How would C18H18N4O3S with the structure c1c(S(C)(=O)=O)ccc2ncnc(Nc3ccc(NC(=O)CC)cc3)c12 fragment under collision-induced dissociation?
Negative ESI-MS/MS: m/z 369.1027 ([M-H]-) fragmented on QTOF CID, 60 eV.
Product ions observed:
289.1101 [10]; 261.0777 [43]; 246.1035 [100]; 244.0884 [15]; 234.0905 [60]; 233.0836 [53]; 232.0756 [20]; 219.0849 [18]
